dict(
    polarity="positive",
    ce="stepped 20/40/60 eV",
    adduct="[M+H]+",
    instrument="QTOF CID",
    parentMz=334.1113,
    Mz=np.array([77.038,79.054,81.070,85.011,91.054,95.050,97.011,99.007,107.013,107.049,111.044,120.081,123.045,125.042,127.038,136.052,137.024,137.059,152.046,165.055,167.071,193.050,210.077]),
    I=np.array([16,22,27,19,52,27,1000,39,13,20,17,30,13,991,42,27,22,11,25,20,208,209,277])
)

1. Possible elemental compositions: C17H19NO4S (+1.6 ppm), C12H17ClF5N3 (+2.7 ppm), C15H16FN5OS (-5.8 ppm); 68 CHNOPSFCl formulas within 10 ppm
2. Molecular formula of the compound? C17H19NO4S
3. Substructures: amide; methoxy; benzene ring; thiophene
4. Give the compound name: 8-methoxy-N-[1-(thiophen-2-yl)propyl]-2,3-dihydro-1,4-benzodioxine-6-carboxamide
5. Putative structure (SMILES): CCC(NC(=O)c1cc(OC)c2c(c1)OCCO2)c1cccs1
